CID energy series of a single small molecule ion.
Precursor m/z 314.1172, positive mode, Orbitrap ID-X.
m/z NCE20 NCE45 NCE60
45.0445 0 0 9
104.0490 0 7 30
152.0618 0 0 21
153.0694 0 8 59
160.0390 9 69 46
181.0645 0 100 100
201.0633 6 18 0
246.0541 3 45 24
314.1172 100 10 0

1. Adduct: [M+H]+
2. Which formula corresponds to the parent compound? C21H15NO2
3. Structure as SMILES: Cc1ccc2nc(-c3ccc(-c4ccccc4)cc3)oc(=O)c2c1
